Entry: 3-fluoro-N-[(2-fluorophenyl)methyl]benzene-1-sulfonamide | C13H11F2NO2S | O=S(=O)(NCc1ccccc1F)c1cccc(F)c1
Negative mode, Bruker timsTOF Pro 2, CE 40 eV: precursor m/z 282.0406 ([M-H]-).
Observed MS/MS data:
big peaks [over 30%]: 95.030
mid-size peaks [5 to 30%]: 75.024 / 111.024 / 158.992
small peaks [up to 5%]: 89.028 / 282.045
CCS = 159.1
